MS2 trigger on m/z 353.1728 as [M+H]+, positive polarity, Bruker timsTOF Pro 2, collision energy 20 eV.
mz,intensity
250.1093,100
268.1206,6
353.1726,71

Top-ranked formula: C18H20N6O2. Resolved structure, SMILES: CC(C)NC(=O)OC1CN(c2cc(-c3ccccc3)nc3ncnn23)C1.
